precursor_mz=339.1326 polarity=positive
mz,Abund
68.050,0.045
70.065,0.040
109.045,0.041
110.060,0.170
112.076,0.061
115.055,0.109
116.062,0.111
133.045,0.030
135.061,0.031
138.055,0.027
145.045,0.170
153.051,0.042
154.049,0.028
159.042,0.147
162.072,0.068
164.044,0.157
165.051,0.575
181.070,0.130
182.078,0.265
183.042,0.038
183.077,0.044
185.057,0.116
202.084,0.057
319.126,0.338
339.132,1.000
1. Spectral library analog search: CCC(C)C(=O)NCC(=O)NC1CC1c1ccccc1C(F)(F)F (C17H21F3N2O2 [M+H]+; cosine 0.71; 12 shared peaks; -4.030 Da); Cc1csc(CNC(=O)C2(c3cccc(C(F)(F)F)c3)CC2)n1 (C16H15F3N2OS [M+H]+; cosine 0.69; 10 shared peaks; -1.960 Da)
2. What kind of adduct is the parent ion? [M+H]+
3. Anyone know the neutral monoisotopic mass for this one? 338.1242
4. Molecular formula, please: C17H17F3N2O2
5. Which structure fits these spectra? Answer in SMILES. Cc1noc(C)c1CC(=O)NC1CC1c1ccc(C(F)(F)F)cc1
6. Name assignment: 2-(3,5-dimethyl-1,2-oxazol-4-yl)-N-[(1R,2S)-2-[4-(trifluoromethyl)phenyl]cyclopropyl]acetamide
7. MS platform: Bruker timsTOF Pro 2
8. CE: stepped 20/40/60 eV
9. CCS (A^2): 188.7
